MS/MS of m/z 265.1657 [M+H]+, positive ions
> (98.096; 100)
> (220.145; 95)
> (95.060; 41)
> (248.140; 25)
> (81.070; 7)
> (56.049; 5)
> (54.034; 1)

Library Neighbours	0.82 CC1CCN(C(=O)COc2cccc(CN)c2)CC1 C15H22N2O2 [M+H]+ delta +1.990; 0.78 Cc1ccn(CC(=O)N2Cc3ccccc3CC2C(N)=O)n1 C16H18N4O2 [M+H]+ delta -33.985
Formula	C13H20N4O2
Fragments	220.145 C12H18N3O+, 98.096 C6H12N+, 95.060 C5H7N2+
Neutral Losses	CH3NO (formamide (or NH3 + CO)) to 220.145
Smiles	Cn1cc(CC(=O)NC2(C(N)=O)CCCCC2)cn1
Instrument	Orbitrap ID-X
Collision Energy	merged NCE 15/20/60
